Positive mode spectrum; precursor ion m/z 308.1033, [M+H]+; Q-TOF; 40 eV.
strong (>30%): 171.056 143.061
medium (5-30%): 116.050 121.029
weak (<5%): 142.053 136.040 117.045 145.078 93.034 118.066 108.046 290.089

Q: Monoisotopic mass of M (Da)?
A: 307.0957
Q: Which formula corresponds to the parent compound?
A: C17H13N3O3
Q: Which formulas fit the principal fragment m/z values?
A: 171.056 C10H7N2O+; 143.061 C9H7N2+; 121.029 C7H5O2+
Q: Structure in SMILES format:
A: O=C(O)c1ccc(NC(=O)c2cccc(-n3cccn3)c2)cc1
